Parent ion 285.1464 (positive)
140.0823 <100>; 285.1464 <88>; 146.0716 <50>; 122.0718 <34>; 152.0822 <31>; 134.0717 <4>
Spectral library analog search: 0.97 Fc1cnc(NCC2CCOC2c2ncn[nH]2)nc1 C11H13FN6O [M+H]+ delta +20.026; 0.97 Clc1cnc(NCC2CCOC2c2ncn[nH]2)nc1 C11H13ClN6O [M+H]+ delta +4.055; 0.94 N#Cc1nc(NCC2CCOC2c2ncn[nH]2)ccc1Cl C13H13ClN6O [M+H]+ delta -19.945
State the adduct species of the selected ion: [M+H]+
Formula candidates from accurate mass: C14H16N6O (+2.0 ppm), C13H20F4O2 (-2.9 ppm), C8H18F2N6O3 (-6.1 ppm); 26 CHNOPSFCl formulas within 10 ppm
Determine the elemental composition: C14H16N6O
Inferred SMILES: Cc1ccc(NCC2CCOC2c2ncn[nH]2)nc1C#N
Common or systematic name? 3-methyl-6-({[(2S,3S)-2-(1H-1,2,4-triazol-5-yl)oxolan-3-yl]methyl}amino)pyridine-2-carbonitrile
Which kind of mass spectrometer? Bruker timsTOF Pro 2
Energy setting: 20 eV
CCS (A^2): 163.1
